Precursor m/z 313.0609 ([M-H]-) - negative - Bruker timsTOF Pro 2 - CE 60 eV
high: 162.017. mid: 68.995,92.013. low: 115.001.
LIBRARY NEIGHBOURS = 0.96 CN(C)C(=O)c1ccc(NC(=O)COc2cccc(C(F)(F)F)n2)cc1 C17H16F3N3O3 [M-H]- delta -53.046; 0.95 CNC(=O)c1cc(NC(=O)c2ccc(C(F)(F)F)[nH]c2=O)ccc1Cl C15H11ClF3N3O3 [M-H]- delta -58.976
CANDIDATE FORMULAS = C9H16F2N4O2S2 (-0.3 ppm), C11H14N4O5S (-1.0 ppm), C14H10F4N2O2 (+1.1 ppm); 73 CHNOPSFCl formulas within 10 ppm
FORMULA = C14H10F4N2O2
GROUPS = amide; benzene ring; pyridine; trifluoromethyl; aryl fluoride
SMILES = O=C(COc1cccc(C(F)(F)F)n1)Nc1cccc(F)c1
NAME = N-(3-fluorophenyl)-2-{[6-(trifluoromethyl)pyridin-2-yl]oxy}acetamide
